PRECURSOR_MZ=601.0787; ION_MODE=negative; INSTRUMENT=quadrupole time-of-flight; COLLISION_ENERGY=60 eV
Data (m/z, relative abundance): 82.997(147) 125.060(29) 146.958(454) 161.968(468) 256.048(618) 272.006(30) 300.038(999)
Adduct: [2M-H]-
Formula: C12H15NO4S2
Smiles: C1(C(=O)O)CC12CCN(S(=O)(=O)c1cccs1)CC2
